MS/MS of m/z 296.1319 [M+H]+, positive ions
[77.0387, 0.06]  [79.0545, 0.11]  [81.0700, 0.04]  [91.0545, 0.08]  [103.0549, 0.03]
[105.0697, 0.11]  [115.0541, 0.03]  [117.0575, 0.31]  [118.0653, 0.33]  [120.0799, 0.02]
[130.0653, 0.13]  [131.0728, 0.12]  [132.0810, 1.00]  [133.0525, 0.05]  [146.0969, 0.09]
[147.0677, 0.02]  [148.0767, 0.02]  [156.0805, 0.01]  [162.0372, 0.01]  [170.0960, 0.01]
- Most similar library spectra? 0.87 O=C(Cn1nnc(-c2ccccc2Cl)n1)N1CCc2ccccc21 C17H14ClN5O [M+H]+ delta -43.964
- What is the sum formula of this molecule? C15H21NO3S
- Fragment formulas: 132.0810 C9H10N+, 118.0653 C8H8N+, 117.0575 C8H7N+
- Which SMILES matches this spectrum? Cc1ccc2c(c1)N(S(=O)(=O)CCC1CCCO1)CC2
- Library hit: 6-methyl-1-[2-(oxolan-2-yl)ethanesulfonyl]-2,3-dihydro-1H-indole
- Which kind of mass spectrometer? Bruker timsTOF Pro 2
- Collision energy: 60 eV
- CCS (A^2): 161.9
